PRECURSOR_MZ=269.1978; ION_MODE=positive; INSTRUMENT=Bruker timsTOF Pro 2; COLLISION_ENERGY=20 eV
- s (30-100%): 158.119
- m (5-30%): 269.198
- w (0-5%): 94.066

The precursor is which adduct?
[M+H]+
Composition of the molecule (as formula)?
C13H24N4O2
Index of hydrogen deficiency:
4
What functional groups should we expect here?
methoxy; tertiary amine; pyrrolidine
Best-matching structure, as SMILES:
C1(OC)CC(COC)N(Cc2nnc(C)n2CC)C1
